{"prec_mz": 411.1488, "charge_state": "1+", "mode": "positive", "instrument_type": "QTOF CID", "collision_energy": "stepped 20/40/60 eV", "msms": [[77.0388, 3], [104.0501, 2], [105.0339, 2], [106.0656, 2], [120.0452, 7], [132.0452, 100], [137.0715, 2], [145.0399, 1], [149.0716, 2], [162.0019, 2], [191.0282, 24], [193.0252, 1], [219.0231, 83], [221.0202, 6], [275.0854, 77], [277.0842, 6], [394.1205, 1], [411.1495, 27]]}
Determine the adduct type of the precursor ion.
[M+H]+
What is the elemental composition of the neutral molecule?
C21H22N4O3S
Mass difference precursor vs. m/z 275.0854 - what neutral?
C7H8N2O
Diagnostic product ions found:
105.0339 = benzoyl; 77.0388 = phenyl
Top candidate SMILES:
CC(C)Cn1c(SCC(=O)Nc2ccc(C(N)=O)cc2)nc2ccccc2c1=O
